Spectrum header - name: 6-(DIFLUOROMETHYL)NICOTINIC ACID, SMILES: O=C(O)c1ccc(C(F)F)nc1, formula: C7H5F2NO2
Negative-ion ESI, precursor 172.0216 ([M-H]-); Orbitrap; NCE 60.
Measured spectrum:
50.0034|4
58.0097|7
76.0192|3
88.0192|100
108.0255|15
128.0318|24
